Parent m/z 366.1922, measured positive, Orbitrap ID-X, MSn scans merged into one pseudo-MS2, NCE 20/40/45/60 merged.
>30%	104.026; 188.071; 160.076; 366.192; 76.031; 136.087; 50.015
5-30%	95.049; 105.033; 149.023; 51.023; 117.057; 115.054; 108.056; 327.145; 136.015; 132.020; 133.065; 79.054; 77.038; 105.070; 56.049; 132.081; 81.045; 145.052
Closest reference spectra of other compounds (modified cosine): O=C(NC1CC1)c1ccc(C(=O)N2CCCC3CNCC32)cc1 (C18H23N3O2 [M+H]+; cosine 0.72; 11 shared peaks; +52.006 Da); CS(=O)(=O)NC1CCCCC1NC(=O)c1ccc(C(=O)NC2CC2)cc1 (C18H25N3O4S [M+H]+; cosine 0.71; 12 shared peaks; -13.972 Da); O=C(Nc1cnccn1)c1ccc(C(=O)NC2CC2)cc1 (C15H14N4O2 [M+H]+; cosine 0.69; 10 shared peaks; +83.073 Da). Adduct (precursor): [M+H]+. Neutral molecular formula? C20H23N5O2. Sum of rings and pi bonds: 12. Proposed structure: O=C(NC1CC1)c1ccc(C(=O)N2CCCN(c3cccnn3)CC2)cc1.
